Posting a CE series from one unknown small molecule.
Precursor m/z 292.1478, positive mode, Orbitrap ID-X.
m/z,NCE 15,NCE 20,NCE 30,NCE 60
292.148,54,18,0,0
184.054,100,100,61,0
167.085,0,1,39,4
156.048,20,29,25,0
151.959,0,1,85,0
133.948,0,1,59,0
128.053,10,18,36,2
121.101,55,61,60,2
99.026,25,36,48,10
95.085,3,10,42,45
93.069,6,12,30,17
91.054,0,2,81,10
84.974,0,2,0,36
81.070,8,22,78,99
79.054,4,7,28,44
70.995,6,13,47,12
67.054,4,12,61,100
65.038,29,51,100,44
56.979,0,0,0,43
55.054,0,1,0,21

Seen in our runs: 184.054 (C7H10N3OS+) tops the low-energy scan, 67.054 (C5H7+) tops the high-energy scan.
Question: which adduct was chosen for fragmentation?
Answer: [M+H]+
Question: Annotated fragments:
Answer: 184.054 C7H10N3OS+; 121.101 C9H13+; 95.085 C7H11+; 93.069 C7H9+; 91.054 C7H7+; 81.070 C6H9+; 79.054 C6H7+; 67.054 C5H7+
Question: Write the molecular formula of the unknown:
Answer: C15H21N3OS
Question: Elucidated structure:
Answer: O=C(c1csnn1)N(CCC1CC2CCC1C2)C1CC1
